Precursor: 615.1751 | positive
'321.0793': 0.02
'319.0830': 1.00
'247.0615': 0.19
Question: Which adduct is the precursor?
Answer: [2M+Na]+
Question: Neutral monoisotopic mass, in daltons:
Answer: 296.0928
Question: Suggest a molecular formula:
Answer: C14H17ClN2O3
Question: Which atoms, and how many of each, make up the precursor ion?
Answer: C28H34Cl2N4NaO6+
Question: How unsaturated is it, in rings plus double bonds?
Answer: 7
Question: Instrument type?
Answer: Bruker timsTOF Pro 2
Question: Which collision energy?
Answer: 40 eV
Question: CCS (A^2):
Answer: 226.8
